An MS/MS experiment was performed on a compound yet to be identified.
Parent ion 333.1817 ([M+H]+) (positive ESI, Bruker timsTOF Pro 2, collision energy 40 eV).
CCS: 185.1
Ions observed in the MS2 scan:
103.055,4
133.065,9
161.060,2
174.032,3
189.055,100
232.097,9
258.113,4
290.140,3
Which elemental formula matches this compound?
C18H24N2O4
Can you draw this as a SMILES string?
COc1cccc2c(C)c(C(=O)N3CCN(CC(C)O)CC3)oc12
